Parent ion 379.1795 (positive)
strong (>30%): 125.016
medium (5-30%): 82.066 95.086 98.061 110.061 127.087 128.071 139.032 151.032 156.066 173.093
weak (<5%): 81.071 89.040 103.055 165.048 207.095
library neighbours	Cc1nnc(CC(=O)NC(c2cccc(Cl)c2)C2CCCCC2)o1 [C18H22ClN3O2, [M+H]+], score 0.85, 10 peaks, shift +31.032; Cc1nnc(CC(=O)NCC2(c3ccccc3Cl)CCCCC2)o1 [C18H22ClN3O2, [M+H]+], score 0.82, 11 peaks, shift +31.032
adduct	[M+H]+
formula	C20H27ClN2O3
diagnostic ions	125.016 = chlorobenzyl
smiles	Clc1cccc(C(NC(=O)C2CCC(C(=O)O)NC2)C2CCCCC2)c1
instrument	Bruker timsTOF Pro 2
collision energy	40 eV
ccs	199.5
